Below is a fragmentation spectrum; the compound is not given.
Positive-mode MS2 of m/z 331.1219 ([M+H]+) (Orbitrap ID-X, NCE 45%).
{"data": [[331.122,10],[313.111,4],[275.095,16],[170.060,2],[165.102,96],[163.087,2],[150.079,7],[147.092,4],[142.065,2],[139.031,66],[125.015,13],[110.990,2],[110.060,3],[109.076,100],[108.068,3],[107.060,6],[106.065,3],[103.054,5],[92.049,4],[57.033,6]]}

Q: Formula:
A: C18H19ClN2O2
Q: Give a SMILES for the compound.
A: CCC(=O)Nc1ccc(NC(=O)CCc2ccccc2Cl)cc1
